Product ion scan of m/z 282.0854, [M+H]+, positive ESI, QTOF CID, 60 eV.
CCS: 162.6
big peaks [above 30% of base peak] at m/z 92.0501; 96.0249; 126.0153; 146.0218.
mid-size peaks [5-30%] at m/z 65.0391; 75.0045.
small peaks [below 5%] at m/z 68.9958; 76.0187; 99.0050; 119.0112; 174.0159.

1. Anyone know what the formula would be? C13H10F3N3O
2. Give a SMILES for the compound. N(Cc1ccccn1)C(=O)c1ccc(C(F)(F)F)nc1
